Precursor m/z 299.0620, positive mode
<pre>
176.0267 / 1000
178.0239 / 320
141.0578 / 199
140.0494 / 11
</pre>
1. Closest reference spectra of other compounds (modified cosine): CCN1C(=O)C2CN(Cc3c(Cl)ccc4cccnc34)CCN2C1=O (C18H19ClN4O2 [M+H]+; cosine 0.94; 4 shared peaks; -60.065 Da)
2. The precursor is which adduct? [M+H]+
3. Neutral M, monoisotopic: 298.0543
4. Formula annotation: C13H15ClN2O2S
5. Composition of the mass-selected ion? C13H16ClN2O2S+
6. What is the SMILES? N(CCS(C)(=O)=O)Cc1ccc(Cl)c2cccnc12
7. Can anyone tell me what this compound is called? [(5-chloroquinolin-8-yl)methyl](2-methanesulfonylethyl)amine
8. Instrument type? Bruker timsTOF Pro 2
9. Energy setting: 40 eV
10. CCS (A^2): 158.9
